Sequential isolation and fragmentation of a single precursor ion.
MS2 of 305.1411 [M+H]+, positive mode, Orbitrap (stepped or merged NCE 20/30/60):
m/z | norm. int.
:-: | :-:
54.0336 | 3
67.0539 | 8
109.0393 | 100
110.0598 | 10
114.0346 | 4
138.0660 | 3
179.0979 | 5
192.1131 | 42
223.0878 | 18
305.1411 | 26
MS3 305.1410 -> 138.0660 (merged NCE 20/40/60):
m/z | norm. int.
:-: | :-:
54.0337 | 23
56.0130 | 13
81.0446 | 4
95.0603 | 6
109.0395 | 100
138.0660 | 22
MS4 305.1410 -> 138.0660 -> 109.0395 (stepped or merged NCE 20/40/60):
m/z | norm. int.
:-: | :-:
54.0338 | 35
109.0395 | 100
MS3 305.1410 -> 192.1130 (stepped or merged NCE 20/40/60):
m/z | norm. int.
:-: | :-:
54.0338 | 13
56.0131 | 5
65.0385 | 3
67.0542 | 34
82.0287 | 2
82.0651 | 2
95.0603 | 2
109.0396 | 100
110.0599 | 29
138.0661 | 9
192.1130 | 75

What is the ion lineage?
C15H18FN4O2+ -(C9H10FNO)-> C6H8N3O+ -(CH3N)-> C5H5N2O+
C15H18FN4O2+ -(C5H4FNO)-> C10H14N3O+
{"formula": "C15H17FN4O2", "smiles": "C1CC(COc2ccc(F)cn2)CN1C(=O)c1ccnn1C"}
